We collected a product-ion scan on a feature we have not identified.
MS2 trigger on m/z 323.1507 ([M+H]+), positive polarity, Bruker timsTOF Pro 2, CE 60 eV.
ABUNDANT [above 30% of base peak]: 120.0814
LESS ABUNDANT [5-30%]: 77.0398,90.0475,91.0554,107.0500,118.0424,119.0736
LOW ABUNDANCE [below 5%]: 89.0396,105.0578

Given [M+H]+, one obtains M = 323.1507 - 1.0073 = 322.1434 Da.
Taking C18H18N4O2 from the 41 candidates at 10 ppm (+1.4 ppm error, RDBE 12).
Fragment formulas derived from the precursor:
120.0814 C8H10N+, loss of C10H9N3O2
119.0736 C8H9N+, loss of C10H10N3O2
107.0500 C7H7O+, loss of C11H12N4O
91.0554 C7H7+, loss of C11H12N4O2; benzyl/tropylium
90.0475 C7H6+, loss of C11H13N4O2
89.0396 C7H5+, loss of C11H14N4O2
77.0398 C6H5+, loss of C12H14N4O2; phenyl
Product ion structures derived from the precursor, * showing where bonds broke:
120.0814 *c1ccc(CN(*)C)cc1
119.0736 *c1ccc(CN(*)C)cc1
107.0500 *C(=O)c1ccc(*)cc1
91.0554 *Cc1ccc(*)cc1
Compound: N-methyl-4-{[methyl(3-phenyl-1,2,4-oxadiazol-5-yl)amino]methyl}benzamide. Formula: C18H18N4O2. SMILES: CNC(=O)c1ccc(CN(C)c2nc(-c3ccccc3)no2)cc1.
